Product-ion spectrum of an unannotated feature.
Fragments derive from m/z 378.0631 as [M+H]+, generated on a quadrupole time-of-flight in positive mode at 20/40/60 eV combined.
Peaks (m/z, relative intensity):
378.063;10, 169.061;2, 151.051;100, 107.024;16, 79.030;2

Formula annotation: C15H12ClF4N3O2. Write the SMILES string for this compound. O=C(NC(c1ccc(F)c(Cl)c1)C(F)(F)F)c1cn2c(n1)COCC2.
